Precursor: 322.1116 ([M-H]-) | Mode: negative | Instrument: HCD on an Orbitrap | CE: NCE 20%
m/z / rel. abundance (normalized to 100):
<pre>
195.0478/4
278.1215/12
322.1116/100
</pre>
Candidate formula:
C16H21NO4S
Structure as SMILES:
O=C(O)C1CCN(S(=O)(=O)c2ccc3c(c2)CCCC3)CC1
